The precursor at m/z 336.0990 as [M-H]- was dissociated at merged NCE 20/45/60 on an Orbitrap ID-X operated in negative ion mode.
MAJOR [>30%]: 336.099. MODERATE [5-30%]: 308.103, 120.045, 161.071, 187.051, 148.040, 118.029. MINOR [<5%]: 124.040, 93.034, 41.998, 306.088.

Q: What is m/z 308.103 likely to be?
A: C17H14N3O3-
Q: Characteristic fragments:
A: 41.998 = cyanate
Q: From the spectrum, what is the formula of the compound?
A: C18H15N3O4
Q: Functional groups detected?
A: amide; lactam; benzene ring
Q: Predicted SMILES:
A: C1Oc2cc(C(=O)Nc3ccc4c(c3)CCC(=O)N4)ccc2NC1=O
